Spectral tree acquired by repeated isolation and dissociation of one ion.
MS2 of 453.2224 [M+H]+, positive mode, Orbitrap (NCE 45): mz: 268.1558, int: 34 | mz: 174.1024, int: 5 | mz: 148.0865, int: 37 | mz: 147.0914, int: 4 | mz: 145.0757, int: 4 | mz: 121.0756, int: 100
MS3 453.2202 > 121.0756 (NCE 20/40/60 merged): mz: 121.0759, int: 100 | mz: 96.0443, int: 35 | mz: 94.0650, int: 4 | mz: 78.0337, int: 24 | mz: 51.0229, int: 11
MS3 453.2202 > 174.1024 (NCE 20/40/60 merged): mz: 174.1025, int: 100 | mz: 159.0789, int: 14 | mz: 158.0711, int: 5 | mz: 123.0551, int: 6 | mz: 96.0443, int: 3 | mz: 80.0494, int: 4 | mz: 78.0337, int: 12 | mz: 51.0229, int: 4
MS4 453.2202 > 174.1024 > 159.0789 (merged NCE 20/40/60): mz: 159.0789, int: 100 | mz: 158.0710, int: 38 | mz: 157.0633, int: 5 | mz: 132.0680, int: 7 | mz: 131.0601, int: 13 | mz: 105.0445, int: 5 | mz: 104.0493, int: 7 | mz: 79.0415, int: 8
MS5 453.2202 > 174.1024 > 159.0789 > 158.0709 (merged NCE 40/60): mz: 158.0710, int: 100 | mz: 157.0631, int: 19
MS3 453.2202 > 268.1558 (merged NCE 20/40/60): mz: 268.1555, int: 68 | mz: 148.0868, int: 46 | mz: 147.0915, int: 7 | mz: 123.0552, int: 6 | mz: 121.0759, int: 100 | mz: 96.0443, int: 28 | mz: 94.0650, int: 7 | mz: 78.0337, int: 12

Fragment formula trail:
C24H27F2N6O+ -(C17H18F2N4O)-> C7H9N2+
C24H27F2N6O+ -(C14H15F2N3O)-> C10H12N3+ -(CH3)-> C9H9N3+ -(H)-> C9H8N3+
C24H27F2N6O+ -(C9H9F2NO)-> C15H18N5+
What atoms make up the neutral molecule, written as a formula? C24H26F2N6O
Candidate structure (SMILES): CC(NC(=O)CCc1ccc(F)c(F)c1)c1cncc(N2CCN(c3ccccn3)CC2)n1
